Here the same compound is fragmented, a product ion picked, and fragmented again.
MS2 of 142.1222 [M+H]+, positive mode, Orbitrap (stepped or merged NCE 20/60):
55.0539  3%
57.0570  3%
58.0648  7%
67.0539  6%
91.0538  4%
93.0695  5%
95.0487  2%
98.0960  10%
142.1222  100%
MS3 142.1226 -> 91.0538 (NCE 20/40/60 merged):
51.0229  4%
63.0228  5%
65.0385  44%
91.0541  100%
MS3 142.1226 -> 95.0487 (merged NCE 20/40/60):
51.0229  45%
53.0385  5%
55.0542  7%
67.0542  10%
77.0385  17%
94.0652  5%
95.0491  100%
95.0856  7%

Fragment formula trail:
C8H16NO+ -(CH9NO)-> C7H7+
C8H16NO+ -(C2H9N)-> C6H7O+
1. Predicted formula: C8H15NO
2. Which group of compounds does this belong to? Alkaloids and derivatives / Tropane alkaloids
3. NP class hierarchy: Alkaloids > Ornithine alkaloids
4. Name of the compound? Tropine
5. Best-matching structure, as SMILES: CN1C2CCC1CC(O)C2
6. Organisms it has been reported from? Duboisia myoporoides, Datura inoxia and 25 more
